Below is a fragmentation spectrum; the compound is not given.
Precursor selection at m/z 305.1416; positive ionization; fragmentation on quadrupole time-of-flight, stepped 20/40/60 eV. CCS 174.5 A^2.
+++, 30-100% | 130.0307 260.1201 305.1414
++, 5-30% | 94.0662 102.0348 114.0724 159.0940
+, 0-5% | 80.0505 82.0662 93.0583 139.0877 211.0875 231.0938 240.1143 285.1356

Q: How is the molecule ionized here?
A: [M+H]+
Q: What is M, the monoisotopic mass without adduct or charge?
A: 304.1336
Q: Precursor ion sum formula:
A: C15H18FN4O2+
Q: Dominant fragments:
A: 260.1201 C14H15FN3O+, 231.0938 C13H12FN2O+, 159.0940 C7H12FN2O+, 114.0724 C6H9FN+, 102.0348 C4H5FNO+
Q: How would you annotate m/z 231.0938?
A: C13H12FN2O+
Q: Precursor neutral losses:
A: CH3NO (formamide (or NH3 + CO)) to 260.1201
Q: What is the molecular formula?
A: C15H17FN4O2
Q: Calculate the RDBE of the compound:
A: 9
Q: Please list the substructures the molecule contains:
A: amide, tertiary amine, nitrile, benzene ring, pyrrolidine
Q: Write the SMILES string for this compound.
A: N#Cc1ccc(C(=O)NCC2CC(F)CN2CC(N)=O)cc1
